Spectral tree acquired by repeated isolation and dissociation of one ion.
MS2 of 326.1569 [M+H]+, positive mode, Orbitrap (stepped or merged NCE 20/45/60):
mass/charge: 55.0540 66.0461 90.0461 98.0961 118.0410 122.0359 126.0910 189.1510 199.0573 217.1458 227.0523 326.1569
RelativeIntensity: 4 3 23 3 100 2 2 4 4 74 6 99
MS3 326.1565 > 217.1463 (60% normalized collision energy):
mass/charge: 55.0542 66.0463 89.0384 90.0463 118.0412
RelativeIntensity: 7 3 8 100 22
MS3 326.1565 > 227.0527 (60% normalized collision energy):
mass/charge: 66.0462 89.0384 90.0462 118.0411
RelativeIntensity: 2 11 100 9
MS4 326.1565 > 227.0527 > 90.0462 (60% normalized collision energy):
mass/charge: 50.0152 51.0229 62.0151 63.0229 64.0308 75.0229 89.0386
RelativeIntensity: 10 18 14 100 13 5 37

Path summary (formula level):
C20H24NOS+ -(C6H5S)-> C14H19NO+
C20H24NOS+ -(C6H13N)-> C14H11OS+ -(C7H5OS)-> C7H6+
- Write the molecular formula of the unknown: C20H23NOS
- Suggested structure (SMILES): O=C(c1ccc(CSc2ccccc2)cc1)N1CCCCCC1
- What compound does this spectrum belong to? 1-azepanyl-[4-[(phenylthio)methyl]phenyl]methanone
